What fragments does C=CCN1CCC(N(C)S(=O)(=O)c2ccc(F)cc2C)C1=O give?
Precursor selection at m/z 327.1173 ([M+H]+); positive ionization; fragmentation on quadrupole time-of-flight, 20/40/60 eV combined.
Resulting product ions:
# big peaks [>30%]
109.045 [C7H6F+],125.086,217.065 [C8H13N2O3S+],327.118 [C15H20FN2O3S+]
# mid-size peaks [5-30%]
70.066 [C4H8N+],83.030,96.081 [C6H10N+],124.076 [C7H10NO+],153.103,173.007 [C7H6FO2S+],189.070
# small peaks [<5%]
137.108 [C8H13N2+]
Collision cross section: 169.2
